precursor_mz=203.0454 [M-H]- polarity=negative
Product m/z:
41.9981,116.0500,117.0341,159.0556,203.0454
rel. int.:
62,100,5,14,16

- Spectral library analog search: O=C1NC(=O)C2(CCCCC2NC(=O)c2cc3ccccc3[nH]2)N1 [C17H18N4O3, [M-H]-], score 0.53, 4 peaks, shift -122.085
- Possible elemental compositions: C7H12ClF3O (-1.0 ppm), C8H10F2N2S (-2.9 ppm), C10H8N2O3 (-4.0 ppm), C10H11ClF2 (+4.6 ppm); 7 CHNOPSFCl formulas within 5 ppm
- Predicted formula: C10H8N2O3
- Which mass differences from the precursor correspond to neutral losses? CO2 (carbon dioxide) to 159.0556
- Suggested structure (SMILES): C(=O)(O)C1=NNC(=O)C1c1ccccc1
- Instrument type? Orbitrap ID-X
- Energy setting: NCE 15%
